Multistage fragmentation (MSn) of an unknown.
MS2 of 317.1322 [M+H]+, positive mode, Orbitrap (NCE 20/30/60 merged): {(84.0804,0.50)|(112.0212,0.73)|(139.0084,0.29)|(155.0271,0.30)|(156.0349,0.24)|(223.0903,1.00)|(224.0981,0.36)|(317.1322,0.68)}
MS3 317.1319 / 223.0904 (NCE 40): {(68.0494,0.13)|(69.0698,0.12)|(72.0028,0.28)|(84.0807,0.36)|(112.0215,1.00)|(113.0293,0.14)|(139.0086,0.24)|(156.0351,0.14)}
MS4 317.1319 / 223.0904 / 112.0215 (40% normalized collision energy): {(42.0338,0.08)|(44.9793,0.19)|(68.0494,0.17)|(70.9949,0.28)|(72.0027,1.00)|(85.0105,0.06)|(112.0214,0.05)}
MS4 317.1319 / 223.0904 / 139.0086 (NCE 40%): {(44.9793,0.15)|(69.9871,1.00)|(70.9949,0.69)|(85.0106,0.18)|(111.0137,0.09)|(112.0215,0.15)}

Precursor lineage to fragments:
C17H21N2O2S+, minus C6H6O gives C11H15N2OS+, minus C6H9NO gives C5H6NS+
C17H21N2O2S+, minus C6H6O gives C11H15N2OS+, minus C5H10N gives C6H5NOS+
Top-ranked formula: C17H20N2O2S. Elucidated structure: Cc1nc(COc2ccccc2)sc1C(=O)NC1CCCC1.
